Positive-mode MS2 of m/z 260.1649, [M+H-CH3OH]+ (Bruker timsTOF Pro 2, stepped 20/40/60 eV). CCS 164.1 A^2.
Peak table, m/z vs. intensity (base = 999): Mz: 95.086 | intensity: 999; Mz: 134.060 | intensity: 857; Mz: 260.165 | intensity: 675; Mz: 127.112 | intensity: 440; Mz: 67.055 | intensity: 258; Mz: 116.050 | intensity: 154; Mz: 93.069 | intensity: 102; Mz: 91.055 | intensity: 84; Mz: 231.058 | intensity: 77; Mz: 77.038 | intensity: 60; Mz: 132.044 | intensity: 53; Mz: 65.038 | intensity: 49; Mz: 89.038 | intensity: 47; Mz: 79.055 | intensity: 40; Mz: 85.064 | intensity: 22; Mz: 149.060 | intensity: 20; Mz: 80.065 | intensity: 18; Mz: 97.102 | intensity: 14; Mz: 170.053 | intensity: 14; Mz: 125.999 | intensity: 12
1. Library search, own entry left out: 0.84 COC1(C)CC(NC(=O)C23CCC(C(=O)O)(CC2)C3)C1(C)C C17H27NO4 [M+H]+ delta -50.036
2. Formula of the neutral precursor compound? C17H25NO3
3. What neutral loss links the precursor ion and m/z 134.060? C8H14O
4. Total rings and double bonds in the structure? 6
5. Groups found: amide; methoxy; benzene ring
6. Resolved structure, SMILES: c1ccc(COC)c(C(=O)NC2CC(C)(OC)C2(C)C)c1
